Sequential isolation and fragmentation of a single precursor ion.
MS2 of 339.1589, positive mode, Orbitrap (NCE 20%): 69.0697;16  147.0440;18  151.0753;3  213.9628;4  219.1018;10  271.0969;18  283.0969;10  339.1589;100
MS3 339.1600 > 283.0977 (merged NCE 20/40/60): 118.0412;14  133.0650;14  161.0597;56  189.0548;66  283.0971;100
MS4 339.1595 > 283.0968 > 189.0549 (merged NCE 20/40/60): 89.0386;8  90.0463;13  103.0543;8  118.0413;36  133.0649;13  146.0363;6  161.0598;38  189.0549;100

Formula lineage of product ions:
C21H23O4+ -(C4H8)-> C17H15O4+ -(C6H6O)-> C11H9O3+
Give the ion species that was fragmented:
[M+H]+
Which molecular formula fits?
C21H22O4
Compound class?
Flavonoids / Flavans
Annotation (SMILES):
COc1cc2c(cc1CC=C(C)C)C(=O)CC(c1ccc(O)cc1)O2
Proposed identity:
Bavachinin
